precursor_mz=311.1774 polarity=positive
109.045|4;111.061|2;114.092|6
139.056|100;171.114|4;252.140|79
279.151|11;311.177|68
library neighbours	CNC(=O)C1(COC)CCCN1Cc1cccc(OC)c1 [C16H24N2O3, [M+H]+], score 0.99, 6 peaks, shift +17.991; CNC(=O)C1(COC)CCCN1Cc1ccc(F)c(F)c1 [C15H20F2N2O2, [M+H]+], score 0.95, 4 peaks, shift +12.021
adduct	[M+H]+
candidate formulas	C16H23FN2O3 (+2.7 ppm), C16H23F5 (-6.0 ppm), C13H27FN2O3S (-8.1 ppm); 26 CHNOPSFCl formulas within 10 ppm
formula	C16H23FN2O3
fragments	279.151 C15H20FN2O2+; 252.140 C14H19FNO2+; 171.114 C8H15N2O2+; 139.056 C8H8FO+; 114.092 C6H12NO+; 109.045 C7H6F+
groups	amide, methoxy, tertiary amine, benzene ring, pyrrolidine, aryl fluoride
smiles	CNC(=O)C1(COC)CCCN1Cc1cc(F)ccc1OC
instrument	Bruker timsTOF Pro 2
collision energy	20 eV
ccs	168.4
